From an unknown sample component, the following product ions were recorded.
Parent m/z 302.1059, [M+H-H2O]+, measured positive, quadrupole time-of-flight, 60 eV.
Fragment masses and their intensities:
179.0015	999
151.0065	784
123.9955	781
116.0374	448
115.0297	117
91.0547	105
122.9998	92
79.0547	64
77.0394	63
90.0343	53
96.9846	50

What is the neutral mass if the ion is [M+H-H2O]+? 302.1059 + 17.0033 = 319.1092 Da.
Elemental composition C16H18ClN3O2 (+1.4 ppm, RDBE 9), picked from 56 formulas within 10 ppm.
How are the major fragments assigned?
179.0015 C8H4ClN2O+, loss of C8H13N
151.0065 C7H4ClN2+, loss of C9H13NO
116.0374 C7H4N2+, loss of C9H13ClNO
115.0297 C7H3N2+, loss of C9H14ClNO
91.0547 C7H7+, loss of C9H10ClN3O
90.0343 C6H4N+, loss of C10H13ClN2O
79.0547 C6H7+, loss of C10H10ClN3O
77.0394 C6H5+, loss of C10H12ClN3O
Substructure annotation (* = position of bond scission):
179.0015 *C(=O)c1cnn2cccc(Cl)c12
151.0065 *c1cnn2cccc(Cl)c12
116.0374 *c1cccn2ncc(*)c12
115.0297 *c1cccn2ncc(*)c12
Output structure C1CC1(CNC(=O)c1cnn2cccc(Cl)c12)C1(O)CCC1, formula C16H18ClN3O2.
